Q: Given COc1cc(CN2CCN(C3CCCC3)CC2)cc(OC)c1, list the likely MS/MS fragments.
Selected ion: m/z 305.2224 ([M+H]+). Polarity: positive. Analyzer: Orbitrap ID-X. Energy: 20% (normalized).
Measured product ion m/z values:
idx	mz	rel. int.	label
1	305.2223	1000	C18H29N2O2+
2	151.0752	82	C9H11O2+
3	153.1383	47	C9H17N2+
4	237.1598	34	C13H21N2O2+
